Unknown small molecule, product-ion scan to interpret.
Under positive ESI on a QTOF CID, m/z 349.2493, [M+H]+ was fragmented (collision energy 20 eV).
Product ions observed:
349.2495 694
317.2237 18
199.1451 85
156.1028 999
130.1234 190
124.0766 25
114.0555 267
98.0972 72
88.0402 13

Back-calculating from [M+H]+, 349.2493 - 1.0073 yields a neutral mass of 348.2420 Da.
We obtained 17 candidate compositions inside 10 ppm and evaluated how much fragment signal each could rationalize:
C17H33FN2O4 -1.2 ppm, 97%
C20H32N2O3 +2.1 ppm, 100%
C14H33N6O2P +5.1 ppm, 100%
C13H29FN8O2 +6.5 ppm, 100%
Coverage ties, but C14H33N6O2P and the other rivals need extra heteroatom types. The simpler C20H32N2O3 is right (+2.1 ppm; RDBE 6).
Can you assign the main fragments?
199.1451 C10H19N2O2+, loss of C10H14O
156.1028 C8H14NO2+, loss of C12H19NO
130.1234 C7H16NO+, loss of C13H17NO2
114.0555 C5H8NO2+, loss of C15H25NO
98.0972 C6H12N+, loss of C14H21NO3
Structure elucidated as COC1CCN(C(=O)NCCOc2ccc(C(C)(C)C)cc2)C(C)C1; its formula is C20H32N2O3.
